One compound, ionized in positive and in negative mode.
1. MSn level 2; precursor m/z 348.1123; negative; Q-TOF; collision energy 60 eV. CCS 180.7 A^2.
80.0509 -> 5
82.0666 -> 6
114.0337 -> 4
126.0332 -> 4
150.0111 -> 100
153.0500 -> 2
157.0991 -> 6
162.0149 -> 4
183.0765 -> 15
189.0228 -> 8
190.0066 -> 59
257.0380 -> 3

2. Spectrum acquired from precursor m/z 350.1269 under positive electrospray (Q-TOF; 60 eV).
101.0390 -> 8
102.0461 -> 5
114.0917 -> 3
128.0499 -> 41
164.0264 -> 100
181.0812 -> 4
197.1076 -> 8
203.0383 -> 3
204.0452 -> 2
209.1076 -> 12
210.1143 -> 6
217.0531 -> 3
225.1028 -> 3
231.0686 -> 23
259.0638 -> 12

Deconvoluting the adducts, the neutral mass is 349.1196 from 348.1123 as [M-H]-, 349.1196 from 350.1269 as [M+H]+.
Q: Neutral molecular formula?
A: C17H20ClN3O3
Q: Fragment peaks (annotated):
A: from the [M-H]- precursor, 190.0066 C10H5ClNO-; 189.0228 C10H6ClN2-; 183.0765 C8H11N2O3-; 150.0111 C8H5ClN-; 82.0666 C5H8N-
Q: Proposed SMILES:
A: C1CCC(COC)(C(N)=O)N1C(=O)Cn1ccc2ccc(Cl)cc21
Q: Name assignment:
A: 1-[2-(6-chloro-1H-indol-1-yl)acetyl]-2-(methoxymethyl)pyrrolidine-2-carboxamide
